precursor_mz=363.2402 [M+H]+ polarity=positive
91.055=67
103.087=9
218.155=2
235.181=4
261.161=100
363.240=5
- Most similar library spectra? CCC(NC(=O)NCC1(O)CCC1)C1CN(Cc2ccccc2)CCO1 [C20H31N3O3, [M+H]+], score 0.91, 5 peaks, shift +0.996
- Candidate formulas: C17H35N2O4P (-1.4 ppm), C18H35ClN2O3 (-1.9 ppm), C19H30N4O3 (+3.1 ppm), C14H30F4N4O2 (+6.7 ppm); 21 CHNOPSFCl formulas within 10 ppm
- Empirical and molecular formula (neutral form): C19H30N4O3
- To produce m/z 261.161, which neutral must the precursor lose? C4H10N2O
- Diagnostic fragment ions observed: 91.055 = benzyl/tropylium
- Best-matching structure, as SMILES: CCNC(=O)CNC(=O)NC(CC)C1CN(Cc2ccccc2)CCO1
- MS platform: Bruker timsTOF Pro 2
- Energy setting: stepped 20/40/60 eV
- Collision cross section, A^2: 188.0
